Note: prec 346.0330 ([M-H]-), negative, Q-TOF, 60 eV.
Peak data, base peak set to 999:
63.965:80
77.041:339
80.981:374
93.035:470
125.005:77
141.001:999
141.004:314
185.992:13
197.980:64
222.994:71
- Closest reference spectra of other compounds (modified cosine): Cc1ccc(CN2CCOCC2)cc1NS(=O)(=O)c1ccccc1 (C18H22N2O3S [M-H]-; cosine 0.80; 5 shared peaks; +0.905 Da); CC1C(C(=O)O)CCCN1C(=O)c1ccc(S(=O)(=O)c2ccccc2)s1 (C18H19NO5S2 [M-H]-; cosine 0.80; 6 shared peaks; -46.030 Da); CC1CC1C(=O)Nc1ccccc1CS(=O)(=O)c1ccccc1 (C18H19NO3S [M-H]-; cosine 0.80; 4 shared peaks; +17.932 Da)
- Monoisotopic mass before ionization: 347.0398
- Which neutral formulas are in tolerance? C15H13N3O3S2 (+1.3 ppm), C8H14ClF4NO7 (+2.3 ppm), C17H12Cl2FN3 (+3.0 ppm), C10H15ClFNO9 (-4.8 ppm), C13H12F2NO6P (+9.4 ppm); 112 CHNOPSFCl formulas within 10 ppm
- Elemental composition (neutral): C15H13N3O3S2
- PRECURSOR_FORMULA: C15H12N3O3S2-
- Fragment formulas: 141.001 C6H5O2S-; 125.005 C6H5OS-; 80.981 C4HS-; 77.041 C6H5-
- Annotated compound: 5-(benzenesulfonyl)-N-[(1H-imidazol-2-yl)methyl]thiophene-2-carboxamide
- Resolved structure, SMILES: O=C(NCc1ncc[nH]1)c1ccc(S(=O)(=O)c2ccccc2)s1
